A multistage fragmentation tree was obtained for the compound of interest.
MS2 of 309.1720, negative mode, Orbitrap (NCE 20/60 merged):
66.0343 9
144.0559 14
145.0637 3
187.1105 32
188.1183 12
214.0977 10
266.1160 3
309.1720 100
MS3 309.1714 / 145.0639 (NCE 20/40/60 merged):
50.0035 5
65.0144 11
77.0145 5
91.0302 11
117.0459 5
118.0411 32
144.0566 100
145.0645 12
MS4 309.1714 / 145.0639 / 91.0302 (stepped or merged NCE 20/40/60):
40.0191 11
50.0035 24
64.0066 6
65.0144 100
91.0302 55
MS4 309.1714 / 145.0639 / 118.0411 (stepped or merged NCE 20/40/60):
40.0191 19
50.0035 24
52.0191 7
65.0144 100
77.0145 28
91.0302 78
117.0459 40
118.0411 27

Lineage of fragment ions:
C18H21N4O-, minus C10H14NO gives C8H7N3-, minus C3H4N gives C5H3N2-
C18H21N4O-, minus C10H14NO gives C8H7N3-, minus C2H3 gives C6H4N3-
Adduct	[M-H]-
Formula	C18H22N4O
Smiles	CC(C)Cc1nc2ccc(NC(=O)C(C)n3cccc3)cc2[nH]1
